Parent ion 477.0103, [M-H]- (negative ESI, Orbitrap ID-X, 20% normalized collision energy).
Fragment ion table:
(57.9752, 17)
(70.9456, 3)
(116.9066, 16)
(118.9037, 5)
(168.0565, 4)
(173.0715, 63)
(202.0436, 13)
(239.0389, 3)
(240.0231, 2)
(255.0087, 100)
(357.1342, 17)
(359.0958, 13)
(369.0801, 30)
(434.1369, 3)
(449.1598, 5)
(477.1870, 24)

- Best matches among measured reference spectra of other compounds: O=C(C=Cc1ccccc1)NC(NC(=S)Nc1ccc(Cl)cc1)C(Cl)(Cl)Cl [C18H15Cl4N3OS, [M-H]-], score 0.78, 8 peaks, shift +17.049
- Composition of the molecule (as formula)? C21H17Cl3N4OS
- Functional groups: amide; aniline nitrogen; benzene ring; pyridine
- Tentative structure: c1cc(NC(=S)NC(NC(=O)C=Cc2ccccc2)C(Cl)(Cl)Cl)c2ncccc2c1
- State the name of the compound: salubrinal
